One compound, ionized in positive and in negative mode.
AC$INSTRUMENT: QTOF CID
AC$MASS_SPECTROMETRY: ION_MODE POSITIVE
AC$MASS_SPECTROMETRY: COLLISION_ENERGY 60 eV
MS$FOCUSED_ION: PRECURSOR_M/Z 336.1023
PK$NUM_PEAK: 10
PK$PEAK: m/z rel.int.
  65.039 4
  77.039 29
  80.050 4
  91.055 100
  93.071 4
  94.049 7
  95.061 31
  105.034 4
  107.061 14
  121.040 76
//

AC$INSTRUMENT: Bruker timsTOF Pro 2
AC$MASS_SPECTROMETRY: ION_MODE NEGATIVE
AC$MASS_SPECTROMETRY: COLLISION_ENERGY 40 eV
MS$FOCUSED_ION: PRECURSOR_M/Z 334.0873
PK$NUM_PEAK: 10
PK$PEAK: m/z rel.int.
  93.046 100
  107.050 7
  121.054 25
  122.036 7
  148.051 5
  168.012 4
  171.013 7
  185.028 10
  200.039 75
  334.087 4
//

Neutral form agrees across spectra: 335.0950 from 336.1023 as [M+H]+; 335.0946 from 334.0873 as [M-H]-.
Formula	C15H17N3O4S
Fragments	from the [M-H]- precursor, 200.039 C8H10NO3S-; 185.028 C8H9O3S-; 171.013 C7H7O3S-; 107.050 C7H7O-; 93.046 C5H5N2-
Smiles	N(CC(=O)Nc1cccnc1)S(=O)(=O)c1cc(C)ccc1OC
Name	2-(2-methoxy-5-methylbenzenesulfonamido)-N-(pyridin-3-yl)acetamide
